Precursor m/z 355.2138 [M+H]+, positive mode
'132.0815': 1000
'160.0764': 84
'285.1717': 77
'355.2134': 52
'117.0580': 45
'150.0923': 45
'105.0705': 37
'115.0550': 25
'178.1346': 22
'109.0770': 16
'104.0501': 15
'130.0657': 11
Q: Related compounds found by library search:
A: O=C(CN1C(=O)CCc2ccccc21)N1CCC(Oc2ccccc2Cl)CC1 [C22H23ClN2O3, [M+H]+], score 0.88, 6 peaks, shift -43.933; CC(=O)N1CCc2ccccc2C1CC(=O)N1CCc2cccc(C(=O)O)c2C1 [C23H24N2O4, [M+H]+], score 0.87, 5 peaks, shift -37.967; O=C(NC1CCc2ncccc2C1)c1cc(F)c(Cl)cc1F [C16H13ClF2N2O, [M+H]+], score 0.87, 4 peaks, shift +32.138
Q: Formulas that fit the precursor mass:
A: C15H29F3N4S (+0.1 ppm), C20H26N4O2 (+2.7 ppm), C13H31FN6S2 (+8.4 ppm); 37 CHNOPSFCl formulas within 10 ppm
Q: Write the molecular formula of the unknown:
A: C20H26N4O2
Q: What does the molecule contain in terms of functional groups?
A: amide, pyridine, piperidine
Q: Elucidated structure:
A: CC(C)c1nc(C2CCCN(C(=O)c3ccc4c(n3)CCCC4)C2)no1
Q: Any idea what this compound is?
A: 2-{3-[5-(propan-2-yl)-1,2,4-oxadiazol-3-yl]piperidine-1-carbonyl}-5,6,7,8-tetrahydroquinoline
Q: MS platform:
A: Bruker timsTOF Pro 2
Q: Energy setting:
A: 40 eV
Q: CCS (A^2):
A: 187.6
